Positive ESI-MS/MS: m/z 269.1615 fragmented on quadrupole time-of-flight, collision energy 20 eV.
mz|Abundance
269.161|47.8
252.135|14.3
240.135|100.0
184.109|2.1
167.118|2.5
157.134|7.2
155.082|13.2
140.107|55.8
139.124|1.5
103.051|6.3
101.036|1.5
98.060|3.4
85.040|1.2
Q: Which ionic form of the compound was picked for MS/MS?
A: [M+H]+
Q: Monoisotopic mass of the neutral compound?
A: 268.1535
Q: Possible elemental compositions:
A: C12H20N4O3 (+2.5 ppm), C10H25N2O4P (-3.6 ppm), C7H21ClN8O (+5.7 ppm); 10 CHNOPSFCl formulas within 10 ppm
Q: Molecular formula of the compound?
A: C12H20N4O3
Q: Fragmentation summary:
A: 252.135 C12H18N3O3+; 240.135 C11H18N3O3+; 157.134 C8H17N2O+; 155.082 C7H11N2O2+; 140.107 C8H14NO+; 98.060 C5H8NO+
Q: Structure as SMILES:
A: N(CC(C)CN1CCCC1=O)C(=O)C1CNC(=O)N1
